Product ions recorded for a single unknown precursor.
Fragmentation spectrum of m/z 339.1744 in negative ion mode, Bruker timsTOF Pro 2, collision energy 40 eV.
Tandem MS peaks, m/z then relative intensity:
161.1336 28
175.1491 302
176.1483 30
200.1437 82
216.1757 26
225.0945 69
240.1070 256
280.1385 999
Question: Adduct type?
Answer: [M-H]-
Question: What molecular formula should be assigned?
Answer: C17H28N2O3S
Question: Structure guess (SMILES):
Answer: c1(C(C)(C)C)cc(C)c(S(=O)(=O)NC(C)(C)CC(N)=O)c(C)c1
Question: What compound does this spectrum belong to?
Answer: 3-(4-tert-butyl-2,6-dimethylbenzenesulfonamido)-3-methylbutanamide
